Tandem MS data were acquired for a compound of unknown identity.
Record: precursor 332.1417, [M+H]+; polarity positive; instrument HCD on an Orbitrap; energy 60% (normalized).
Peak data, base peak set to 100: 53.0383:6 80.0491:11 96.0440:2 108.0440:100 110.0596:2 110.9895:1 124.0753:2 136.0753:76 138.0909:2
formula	C17H21N3O2S
smiles	CCn1cc(CN2CCN(C(=O)c3cccs3)CC2)ccc1=O
name	1-ETHYL-5-{[4-(THIOPHENE-2-CARBONYL)PIPERAZIN-1-YL]METHYL}-1,2-DIHYDROPYRIDIN-2-ONE
